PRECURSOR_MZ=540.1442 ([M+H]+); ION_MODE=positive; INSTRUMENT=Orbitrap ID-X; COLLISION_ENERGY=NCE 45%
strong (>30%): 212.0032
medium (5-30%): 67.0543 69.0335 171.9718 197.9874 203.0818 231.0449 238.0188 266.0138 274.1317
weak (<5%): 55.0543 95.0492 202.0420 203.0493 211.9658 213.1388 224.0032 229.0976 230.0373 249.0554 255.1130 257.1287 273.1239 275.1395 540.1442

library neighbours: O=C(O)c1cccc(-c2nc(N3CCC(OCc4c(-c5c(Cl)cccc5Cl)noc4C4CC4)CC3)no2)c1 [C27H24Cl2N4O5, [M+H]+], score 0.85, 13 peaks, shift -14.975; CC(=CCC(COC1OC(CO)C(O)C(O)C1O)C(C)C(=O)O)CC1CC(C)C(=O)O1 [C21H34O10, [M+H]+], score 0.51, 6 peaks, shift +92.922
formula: C28H27Cl2N3O4
precursor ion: C28H28Cl2N3O4+
rdbe: 16
smiles: Cn1cc(C(=O)O)c2ccc(N3CCC(OCc4c(-c5c(Cl)cccc5Cl)noc4C4CC4)CC3)cc21
